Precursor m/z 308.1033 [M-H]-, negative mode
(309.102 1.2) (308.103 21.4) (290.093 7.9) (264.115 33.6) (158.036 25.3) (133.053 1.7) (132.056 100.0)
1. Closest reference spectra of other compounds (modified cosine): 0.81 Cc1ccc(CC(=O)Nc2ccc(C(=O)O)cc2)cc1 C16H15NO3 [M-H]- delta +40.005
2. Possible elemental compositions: C17H15N3O3 (-2.5 ppm), C10H20F4NO3P (-3.6 ppm), C14H25Cl2NS (+6.8 ppm), C14H22ClF2NS (-7.7 ppm); 39 CHNOPSFCl formulas within 10 ppm
3. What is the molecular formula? C17H15N3O3
4. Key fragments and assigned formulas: 264.115 C16H14N3O-, 158.036 C8H4N3O-, 132.056 C7H6N3-
5. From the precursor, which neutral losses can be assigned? CO2 (carbon dioxide) to 264.115
6. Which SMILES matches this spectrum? O=C(CCc1ccccc1C(=O)O)Nc1nc2ccccc2[nH]1
7. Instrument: Bruker timsTOF Pro 2
8. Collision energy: stepped 20/40/60 eV
9. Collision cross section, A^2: 245.4
